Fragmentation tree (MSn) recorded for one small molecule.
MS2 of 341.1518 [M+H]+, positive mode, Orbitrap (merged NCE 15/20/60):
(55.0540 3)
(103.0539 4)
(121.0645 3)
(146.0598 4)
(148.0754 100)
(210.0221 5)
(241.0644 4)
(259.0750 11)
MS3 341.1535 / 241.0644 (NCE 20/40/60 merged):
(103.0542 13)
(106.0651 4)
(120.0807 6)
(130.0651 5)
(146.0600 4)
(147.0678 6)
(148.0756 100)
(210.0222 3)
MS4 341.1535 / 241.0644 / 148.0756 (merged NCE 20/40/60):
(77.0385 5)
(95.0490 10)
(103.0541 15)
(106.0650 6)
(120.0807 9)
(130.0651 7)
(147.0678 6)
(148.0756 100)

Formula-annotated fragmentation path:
C16H25N2O4S+, minus C6H12O gives C10H13N2O3S+, minus CH3NO2S gives C9H10NO+
Suggest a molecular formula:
C16H24N2O4S
Identify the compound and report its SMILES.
CN(C1CCCCC1)S(=O)(=O)Nc1cccc(CCC(=O)O)c1
Identified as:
3-(3-{[cyclohexyl(methyl)sulfamoyl]amino}phenyl)propanoic acid
